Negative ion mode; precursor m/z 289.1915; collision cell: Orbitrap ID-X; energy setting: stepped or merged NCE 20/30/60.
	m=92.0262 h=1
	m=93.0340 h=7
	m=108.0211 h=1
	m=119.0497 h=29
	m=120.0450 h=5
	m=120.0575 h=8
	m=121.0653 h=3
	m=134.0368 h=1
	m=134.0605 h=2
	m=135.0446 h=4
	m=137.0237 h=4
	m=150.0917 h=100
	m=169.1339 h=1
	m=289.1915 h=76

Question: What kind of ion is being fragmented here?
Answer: [M-H]-
Question: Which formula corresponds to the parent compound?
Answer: C17H26N2O2
Question: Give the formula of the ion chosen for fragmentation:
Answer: C17H25N2O2-
Question: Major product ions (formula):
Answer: 150.0917 C9H12NO-; 121.0653 C8H9O-; 120.0575 C8H8O-; 119.0497 C8H7O-; 93.0340 C6H5O-
Question: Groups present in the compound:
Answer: phenol, urea, benzene ring
Question: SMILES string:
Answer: CC(c1cccc(O)c1)N(C)C(=O)NC1CCCCCC1
